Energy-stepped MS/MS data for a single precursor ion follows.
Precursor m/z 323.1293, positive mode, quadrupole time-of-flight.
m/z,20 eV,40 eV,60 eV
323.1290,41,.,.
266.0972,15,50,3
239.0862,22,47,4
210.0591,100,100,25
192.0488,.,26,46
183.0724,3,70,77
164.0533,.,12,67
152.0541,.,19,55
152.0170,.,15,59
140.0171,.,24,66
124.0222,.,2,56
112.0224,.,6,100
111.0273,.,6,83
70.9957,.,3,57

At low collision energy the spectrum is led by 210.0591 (C10H12NO2S+); at high energy, 112.0224 (C5H6NS+) takes over.
{"adduct": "[M+H]+", "fragments": "239.0862 C11H15N2O2S+; 210.0591 C10H12NO2S+; 192.0488 C10H10NOS+; 164.0533 C9H10NS+; 152.0541 C8H10NS+; 152.0170 C7H6NOS+; 140.0171 C6H6NOS+; 124.0222 C6H6NS+", "formula": "C13H18N6O2S", "smiles": "Cc1nc(C2CCCOC2)sc1C(=O)NCc1nnnn1C"}
